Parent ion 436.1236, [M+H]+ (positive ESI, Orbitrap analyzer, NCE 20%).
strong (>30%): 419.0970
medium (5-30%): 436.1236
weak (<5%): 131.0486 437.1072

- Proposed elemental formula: C22H18FN5O2S
- Elucidated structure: NC(=O)c1cccc(CCNC(=O)c2nc(-c3cccs3)n(-c3cccc(F)c3)n2)c1
